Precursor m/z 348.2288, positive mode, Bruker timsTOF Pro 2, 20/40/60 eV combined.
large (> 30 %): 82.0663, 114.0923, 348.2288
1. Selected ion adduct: [M+H]+
2. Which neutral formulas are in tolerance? C19H29N3O3 (+1.8 ppm), C17H34NO4P (-2.9 ppm), C17H26FN7 (-5.3 ppm), C14H29F4N3O2 (+5.6 ppm), C16H33N3O3S (-7.9 ppm); 20 CHNOPSFCl formulas within 10 ppm
3. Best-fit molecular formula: C19H29N3O3
4. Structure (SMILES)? COC1CC(C(=O)N(Cc2ccnc(OC(C)C)c2)C2CC2)N(C)C1
